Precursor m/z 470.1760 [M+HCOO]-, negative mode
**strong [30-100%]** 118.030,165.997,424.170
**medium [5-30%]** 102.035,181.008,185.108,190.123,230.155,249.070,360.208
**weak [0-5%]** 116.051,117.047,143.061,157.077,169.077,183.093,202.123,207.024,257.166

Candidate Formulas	C23H27N3O3S (+1.1 ppm), C17H29ClF5NO3 (+5.1 ppm), C21H26F3N3OS (+6.9 ppm), C11H24F5N9OS (+7.8 ppm); 136 CHNOPSFCl formulas within 10 ppm
Formula	C23H27N3O3S
Smiles	CC(CCc1ccccc1)NC(=O)C1CCN(S(=O)(=O)c2ccc(C#N)cc2)CC1
Instrument	Bruker timsTOF Pro 2
Collision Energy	40 eV
Ccs	209.6
